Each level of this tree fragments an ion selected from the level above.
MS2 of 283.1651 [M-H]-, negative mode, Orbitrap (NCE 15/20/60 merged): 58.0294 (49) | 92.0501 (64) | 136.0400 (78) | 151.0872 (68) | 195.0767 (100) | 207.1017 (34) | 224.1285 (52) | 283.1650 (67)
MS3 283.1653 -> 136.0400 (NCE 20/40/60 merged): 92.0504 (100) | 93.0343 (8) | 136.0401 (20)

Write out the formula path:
C14H23N2O4- -(C7H17NO2)-> C7H6NO2-
Question: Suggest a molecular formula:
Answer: C14H24N2O4
Question: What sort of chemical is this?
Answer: Organic acids and derivatives > Carboxylic acids and derivatives > Amino acids, peptides, and analogues
Question: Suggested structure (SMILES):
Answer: CCC(CC)OC1C=C(C(=O)O)CC(N)C1NC(C)=O
Question: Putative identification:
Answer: Oseltamivir acid
